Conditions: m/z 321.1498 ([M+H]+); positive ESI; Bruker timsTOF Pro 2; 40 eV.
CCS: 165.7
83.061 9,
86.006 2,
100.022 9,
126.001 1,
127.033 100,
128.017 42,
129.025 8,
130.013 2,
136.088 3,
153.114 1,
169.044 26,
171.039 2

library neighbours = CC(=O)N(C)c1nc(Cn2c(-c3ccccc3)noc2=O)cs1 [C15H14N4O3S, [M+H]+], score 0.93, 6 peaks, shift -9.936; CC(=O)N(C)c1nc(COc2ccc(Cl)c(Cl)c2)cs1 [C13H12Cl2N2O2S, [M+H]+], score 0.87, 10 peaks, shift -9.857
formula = C14H20N6OS
groups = amide; secondary amine; thiazole
smiles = CC(=O)N(C)c1nc(CNC2CCc3nc(C)nn3C2)cs1
